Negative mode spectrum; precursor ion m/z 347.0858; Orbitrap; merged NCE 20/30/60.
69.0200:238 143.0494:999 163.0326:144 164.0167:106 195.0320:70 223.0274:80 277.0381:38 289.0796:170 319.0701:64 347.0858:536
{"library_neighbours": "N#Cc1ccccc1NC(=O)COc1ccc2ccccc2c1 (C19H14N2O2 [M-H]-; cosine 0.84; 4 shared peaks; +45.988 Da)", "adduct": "[M-H]-", "formula": "C20H16N2O2S", "fragments": "289.0796 C18H13N2S-, 163.0326 C8H7N2S-, 143.0494 C10H7O-", "smiles": "c1c(OCC(=O)Nc2nc3c(C)cccc3s2)ccc2ccccc12"}
